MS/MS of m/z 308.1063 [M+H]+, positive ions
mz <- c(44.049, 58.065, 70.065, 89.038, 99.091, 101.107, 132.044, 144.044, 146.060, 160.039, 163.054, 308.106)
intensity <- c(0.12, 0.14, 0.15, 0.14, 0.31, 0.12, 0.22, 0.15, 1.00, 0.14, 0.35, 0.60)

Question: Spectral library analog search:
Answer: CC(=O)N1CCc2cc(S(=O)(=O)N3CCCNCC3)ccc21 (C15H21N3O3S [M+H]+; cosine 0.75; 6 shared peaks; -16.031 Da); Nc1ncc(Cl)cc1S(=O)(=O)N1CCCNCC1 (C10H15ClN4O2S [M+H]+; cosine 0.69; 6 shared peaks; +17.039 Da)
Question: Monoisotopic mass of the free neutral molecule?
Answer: 307.0991
Question: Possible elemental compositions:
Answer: C14H17N3O3S (-0.1 ppm), C22H13NO (-2.2 ppm), C15H10FN7 (+2.8 ppm), C9H20F3N3OS2 (-3.1 ppm), C7H20ClFN5O3P (+4.5 ppm); 25 CHNOPSFCl formulas within 5 ppm
Question: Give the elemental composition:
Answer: C14H17N3O3S
Question: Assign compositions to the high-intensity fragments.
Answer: 163.054 C5H11N2O2S+, 146.060 C9H8NO+, 144.044 C9H6NO+, 101.107 C5H13N2+, 99.091 C5H11N2+, 70.065 C4H8N+, 58.065 C3H8N+, 44.049 C2H6N+
Question: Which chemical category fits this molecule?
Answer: Isoquinolines and derivatives / Isoquinolones and derivatives
Question: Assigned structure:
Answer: O=c1[nH]ccc2c(S(=O)(=O)N3CCCNCC3)cccc12
Question: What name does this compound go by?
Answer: Hydroxyfasudil
Question: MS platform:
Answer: Orbitrap ID-X
Question: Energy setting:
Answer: merged NCE 20/30/60
